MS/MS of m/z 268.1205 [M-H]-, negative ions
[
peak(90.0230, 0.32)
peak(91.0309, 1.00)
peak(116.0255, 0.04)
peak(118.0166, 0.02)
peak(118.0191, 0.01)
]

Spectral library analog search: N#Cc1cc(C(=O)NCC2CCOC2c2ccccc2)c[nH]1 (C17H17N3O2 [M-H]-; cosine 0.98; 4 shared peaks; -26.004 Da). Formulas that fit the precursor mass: C14H15N5O (+0.4 ppm), C14H23NS2 (+2.2 ppm), C11H16FN5O2 (-3.8 ppm), C11H21F2NO2S (+6.2 ppm), C7H20N5O4P (+9.2 ppm); 16 CHNOPSFCl formulas within 10 ppm. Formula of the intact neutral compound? C14H15N5O. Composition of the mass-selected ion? C14H14N5O-. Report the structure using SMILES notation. N#Cc1cc(C(=O)NCC2CCc3nccn3C2)c[nH]1. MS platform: Bruker timsTOF Pro 2. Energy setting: 60 eV. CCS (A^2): 169.8.
